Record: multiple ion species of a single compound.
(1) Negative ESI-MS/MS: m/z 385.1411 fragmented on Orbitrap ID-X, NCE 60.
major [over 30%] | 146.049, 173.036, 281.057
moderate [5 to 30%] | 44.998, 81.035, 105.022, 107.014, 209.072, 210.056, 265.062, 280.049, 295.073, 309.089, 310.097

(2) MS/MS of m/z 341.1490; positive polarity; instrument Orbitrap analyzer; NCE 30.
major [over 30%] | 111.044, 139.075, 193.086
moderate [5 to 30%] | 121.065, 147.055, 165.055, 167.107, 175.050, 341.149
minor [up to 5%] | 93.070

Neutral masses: 340.1429 from 385.1411 as [M+HCOO]-, 340.1417 from 341.1490 as [M+H]+.
formula	C19H20N2O4
fragments	from the [M+HCOO]- precursor, 309.089 C17H13N2O4-; 295.073 C16H11N2O4-; 281.057 C15H9N2O4-; 173.036 C9H5N2O2-; 146.049 C8H6N2O-
smiles	CCOc1ccc(C(=O)Nc2ccc3c(c2)CC(=O)N3)cc1OCC
